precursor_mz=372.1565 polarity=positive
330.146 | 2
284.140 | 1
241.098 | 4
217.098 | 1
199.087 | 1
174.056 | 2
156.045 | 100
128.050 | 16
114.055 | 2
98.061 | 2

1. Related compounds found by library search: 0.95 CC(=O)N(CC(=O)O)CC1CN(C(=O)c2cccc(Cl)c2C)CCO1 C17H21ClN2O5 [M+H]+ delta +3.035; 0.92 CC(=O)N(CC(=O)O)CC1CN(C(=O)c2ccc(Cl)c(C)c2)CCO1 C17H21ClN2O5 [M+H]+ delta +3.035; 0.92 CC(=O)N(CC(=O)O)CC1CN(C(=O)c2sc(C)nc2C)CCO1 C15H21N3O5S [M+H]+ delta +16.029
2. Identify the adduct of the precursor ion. [M+H]+
3. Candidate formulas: C20H17N7O (-0.6 ppm), C19H21N3O5 (+3.0 ppm), C15H25F3NO4P (+5.1 ppm), C13H22N7O4P (+5.8 ppm), C13H30N3O3PS2 (+7.0 ppm); 77 CHNOPSFCl formulas within 10 ppm
4. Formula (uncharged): C19H21N3O5
5. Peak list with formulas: 241.098 C14H13N2O2+, 156.045 C10H6NO+, 128.050 C9H6N+
6. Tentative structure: CC(=O)N(CC(=O)O)CC1CN(C(=O)c2ccc3ncccc3c2)CCO1
7. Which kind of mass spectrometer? Bruker timsTOF Pro 2
8. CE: 40 eV
9. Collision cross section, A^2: 182.2
